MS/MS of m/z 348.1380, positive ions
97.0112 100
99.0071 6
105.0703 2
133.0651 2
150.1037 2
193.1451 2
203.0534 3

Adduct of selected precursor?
[M+H]+
Formula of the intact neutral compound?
C17H21N3O3S
Structure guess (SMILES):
CC(C(=O)NC(N)=O)N(C)Cc1ccc(OCc2cccs2)cc1
Instrument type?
Bruker timsTOF Pro 2
Which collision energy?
stepped 20/40/60 eV
Collision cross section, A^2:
171.2
